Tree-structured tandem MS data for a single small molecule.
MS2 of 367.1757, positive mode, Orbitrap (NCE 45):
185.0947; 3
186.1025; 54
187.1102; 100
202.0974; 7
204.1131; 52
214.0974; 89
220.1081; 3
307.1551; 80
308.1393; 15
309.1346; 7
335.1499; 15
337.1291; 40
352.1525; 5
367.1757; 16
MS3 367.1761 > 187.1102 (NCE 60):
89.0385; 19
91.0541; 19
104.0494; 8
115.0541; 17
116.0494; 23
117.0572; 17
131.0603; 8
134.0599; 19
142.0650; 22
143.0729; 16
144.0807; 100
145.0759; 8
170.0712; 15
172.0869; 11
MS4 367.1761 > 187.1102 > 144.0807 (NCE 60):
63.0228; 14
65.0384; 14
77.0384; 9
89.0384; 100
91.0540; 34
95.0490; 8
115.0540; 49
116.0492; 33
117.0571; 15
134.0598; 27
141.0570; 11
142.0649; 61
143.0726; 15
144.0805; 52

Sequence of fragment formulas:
C20H23N4O3+ -(C9H10NO3)-> C11H13N3+ -(CH3N2)-> C10H10N+
Question: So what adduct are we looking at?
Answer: [M+H]+
Question: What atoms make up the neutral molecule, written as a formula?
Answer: C20H22N4O3
Question: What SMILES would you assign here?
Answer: COc1ccc(OC)c(NC(=O)c2c3c(nc4c2c(C)nn4C)CCC3)c1
